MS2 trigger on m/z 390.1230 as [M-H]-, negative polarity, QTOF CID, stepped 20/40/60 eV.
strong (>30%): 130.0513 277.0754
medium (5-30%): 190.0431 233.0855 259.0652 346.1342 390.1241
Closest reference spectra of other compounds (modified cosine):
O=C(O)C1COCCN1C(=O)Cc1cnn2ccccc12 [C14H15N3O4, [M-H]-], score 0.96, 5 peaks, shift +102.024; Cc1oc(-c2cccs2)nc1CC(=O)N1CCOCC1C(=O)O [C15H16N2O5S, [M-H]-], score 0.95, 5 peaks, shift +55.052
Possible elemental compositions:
C19H22ClN3O4 (+1.0 ppm), C20H18ClN7 (-2.4 ppm), C10H26N5O7PS (+3.1 ppm), C19H25Cl2F2NO (+5.5 ppm); 126 CHNOPSFCl formulas within 10 ppm
Provide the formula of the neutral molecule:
C19H22ClN3O4
Key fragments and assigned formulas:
259.0652 C14H12ClN2O-, 233.0855 C13H14ClN2-, 130.0513 C5H8NO3-
Name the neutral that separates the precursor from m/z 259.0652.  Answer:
C5H9NO3
2D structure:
Cc1ccc(-n2nc(C)c(CC(=O)N3CCOCC3C(=O)O)c2C)cc1Cl
What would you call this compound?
4-{2-[1-(3-chloro-4-methylphenyl)-3,5-dimethyl-1H-pyrazol-4-yl]acetyl}morpholine-3-carboxylic acid
